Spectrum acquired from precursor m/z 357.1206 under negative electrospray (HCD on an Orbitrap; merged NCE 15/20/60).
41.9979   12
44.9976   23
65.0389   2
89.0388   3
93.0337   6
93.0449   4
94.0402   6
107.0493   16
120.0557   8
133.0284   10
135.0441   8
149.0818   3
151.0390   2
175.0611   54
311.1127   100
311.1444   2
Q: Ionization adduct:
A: [M+HCOO]-
Q: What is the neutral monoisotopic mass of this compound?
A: 312.1222
Q: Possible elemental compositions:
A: C16H16N4O3 (+0.5 ppm), C8H17F5N4O3 (+1.0 ppm), C12H21FO8 (+1.1 ppm), C10H22Cl2N6O (-2.6 ppm), C13H23ClF2N2S (-4.7 ppm); 22 CHNOPSFCl formulas within 5 ppm
Q: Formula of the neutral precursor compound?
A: C16H16N4O3
Q: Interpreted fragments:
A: 44.9976 CHO2-; 41.9979 CNO-
Q: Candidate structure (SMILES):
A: O=C(Cc1ccc2c(c1)OCO2)N1CC(Nc2ccncn2)C1
